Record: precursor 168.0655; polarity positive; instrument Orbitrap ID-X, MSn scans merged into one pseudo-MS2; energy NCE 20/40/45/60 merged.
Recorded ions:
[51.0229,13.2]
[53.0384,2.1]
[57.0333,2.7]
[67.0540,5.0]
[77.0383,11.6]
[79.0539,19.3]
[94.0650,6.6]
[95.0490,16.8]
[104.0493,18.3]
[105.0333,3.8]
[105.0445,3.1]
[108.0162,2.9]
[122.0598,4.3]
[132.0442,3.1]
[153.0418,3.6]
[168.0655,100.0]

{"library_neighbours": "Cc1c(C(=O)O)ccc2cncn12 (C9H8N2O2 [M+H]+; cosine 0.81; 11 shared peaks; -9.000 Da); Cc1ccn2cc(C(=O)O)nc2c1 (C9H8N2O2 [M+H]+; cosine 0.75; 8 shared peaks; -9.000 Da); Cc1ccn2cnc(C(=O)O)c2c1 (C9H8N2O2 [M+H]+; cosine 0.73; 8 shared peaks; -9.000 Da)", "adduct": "[M+H]+", "neutral_mass": "167.0582", "candidate_formulas": "C8H9NO3 (-0.1 ppm), C6H11F2NS (+1.2 ppm)", "formula": "C8H9NO3", "rdbe": "5", "groups": "carboxylic acid, pyridine", "smiles": "c1c(C(=O)O)cc(CC)[nH]c1=O"}
